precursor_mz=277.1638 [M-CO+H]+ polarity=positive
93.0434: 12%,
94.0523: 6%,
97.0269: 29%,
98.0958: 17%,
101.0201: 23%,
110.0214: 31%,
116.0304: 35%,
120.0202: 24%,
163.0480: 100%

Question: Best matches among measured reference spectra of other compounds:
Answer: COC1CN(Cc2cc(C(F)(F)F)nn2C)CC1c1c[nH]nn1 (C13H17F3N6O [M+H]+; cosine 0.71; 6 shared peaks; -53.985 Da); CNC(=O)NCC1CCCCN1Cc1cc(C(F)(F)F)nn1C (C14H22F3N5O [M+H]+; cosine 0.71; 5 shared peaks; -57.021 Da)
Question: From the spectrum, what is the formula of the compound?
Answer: C13H19F3N4O
Question: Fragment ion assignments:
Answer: 163.0480 C6H6F3N2+, 116.0304 C5H4F2N+, 98.0958 C6H12N+, 94.0523 C5H6N2+, 93.0434 C5H5N2+
Question: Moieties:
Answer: lactam, tertiary amine, pyrazole, trifluoromethyl
Question: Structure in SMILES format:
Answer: CCC1C(=O)NCCCN1Cc1cc(C(F)(F)F)nn1C
Question: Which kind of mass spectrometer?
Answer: Bruker timsTOF Pro 2
Question: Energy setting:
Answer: 60 eV
Question: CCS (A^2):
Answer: 162.7
